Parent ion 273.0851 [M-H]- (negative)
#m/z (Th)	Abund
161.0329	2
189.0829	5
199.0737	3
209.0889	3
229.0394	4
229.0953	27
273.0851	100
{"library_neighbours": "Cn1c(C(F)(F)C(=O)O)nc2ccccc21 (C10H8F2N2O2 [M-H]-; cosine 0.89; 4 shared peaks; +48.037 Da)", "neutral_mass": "274.0929", "candidate_formulas": "C10H10N8O2 (-1.1 ppm), C12H13F3N2O2 (-2.0 ppm), C15H12F2N2O (+2.2 ppm), C7H19FN4O2S2 (-3.5 ppm), C7H16F2N4O3S (+4.6 ppm); 15 CHNOPSFCl formulas within 5 ppm", "formula": "C12H13F3N2O2", "precursor_ion": "C12H12F3N2O2-", "neutral_losses": "CO2 (carbon dioxide) to 229.0953", "smiles": "O=C(O)C1CCN(c2ccc(C(F)(F)F)cn2)CC1", "instrument": "Orbitrap ID-X", "collision_energy": "20% (normalized)"}
